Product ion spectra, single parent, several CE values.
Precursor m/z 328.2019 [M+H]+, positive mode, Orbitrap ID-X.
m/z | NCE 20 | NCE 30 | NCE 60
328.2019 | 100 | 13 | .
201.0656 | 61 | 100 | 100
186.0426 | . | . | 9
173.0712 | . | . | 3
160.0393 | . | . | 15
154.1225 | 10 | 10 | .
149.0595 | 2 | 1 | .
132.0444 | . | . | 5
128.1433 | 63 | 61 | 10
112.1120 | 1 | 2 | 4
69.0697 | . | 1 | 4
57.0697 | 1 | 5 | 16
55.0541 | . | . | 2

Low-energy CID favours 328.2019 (C19H26N3O2+), whereas high-energy CID favours 201.0656 (C11H9N2O2+).
- Annotate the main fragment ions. 201.0656 C11H9N2O2+, 154.1225 C9H16NO+, 128.1433 C8H18N+, 57.0697 C4H9+
- Anyone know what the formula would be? C19H25N3O2
- Give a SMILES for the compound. Cn1ccc2ccc(NC(=O)N3CCC(C(C)(C)C)C3)cc2c1=O
